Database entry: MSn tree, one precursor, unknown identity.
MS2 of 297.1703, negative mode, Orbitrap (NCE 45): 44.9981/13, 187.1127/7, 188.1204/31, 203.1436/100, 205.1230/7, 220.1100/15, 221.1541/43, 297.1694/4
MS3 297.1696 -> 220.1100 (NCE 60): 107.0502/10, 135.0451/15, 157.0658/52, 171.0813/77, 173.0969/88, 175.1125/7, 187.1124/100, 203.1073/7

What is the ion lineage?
C16H25O5- -(C3H9O2)-> C13H16O3-
adduct: [M+HCOO]-
formula: C15H24O3
np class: Terpenoids; Sesquiterpenoids
smiles: CC1=CC(=O)C2C(C)(C)CC(O)CC2(C)C1CO
name: 2alpha,11-dihydroxy-6-oxodrim-7-ene
main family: Trichocomaceae
